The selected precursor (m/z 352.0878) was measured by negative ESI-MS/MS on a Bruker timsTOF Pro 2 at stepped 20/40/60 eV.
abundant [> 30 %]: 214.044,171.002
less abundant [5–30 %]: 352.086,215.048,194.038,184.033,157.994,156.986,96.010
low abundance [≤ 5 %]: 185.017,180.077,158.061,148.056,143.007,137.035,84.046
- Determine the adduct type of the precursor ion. [M-H]-
- Formulas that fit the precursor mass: C18H21Cl2NO2 (+0.4 ppm), C11H14F3N5O5 (+1.1 ppm), C16H17ClFN3O3 (+2.3 ppm), C13H15N5O7 (-5.9 ppm); 101 CHNOPSFCl formulas within 10 ppm
- What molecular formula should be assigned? C16H17ClFN3O3
- What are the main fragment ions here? 214.044 C10H10ClFNO-; 184.033 C9H8ClFN-; 171.002 C8H5ClFO-
- What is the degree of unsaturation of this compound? 9
- In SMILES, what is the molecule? Cc1cc(CNC(=O)N2CCOC(c3ccc(F)c(Cl)c3)C2)on1
